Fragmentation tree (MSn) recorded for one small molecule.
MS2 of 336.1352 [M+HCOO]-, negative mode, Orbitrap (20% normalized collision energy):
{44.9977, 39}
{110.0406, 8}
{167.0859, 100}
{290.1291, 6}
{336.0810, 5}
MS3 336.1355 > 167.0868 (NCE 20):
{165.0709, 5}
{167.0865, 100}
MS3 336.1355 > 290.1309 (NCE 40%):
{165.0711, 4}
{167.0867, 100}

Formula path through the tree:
C19H18N3O3- -(C6H7N3O3)-> C13H11-
C19H18N3O3- -(CH2O2)-> C18H16N3O-
- Determine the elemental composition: C18H17N3O
- 2D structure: C(C(=O)Nc1cnn(C)c1)(c1ccccc1)c1ccccc1
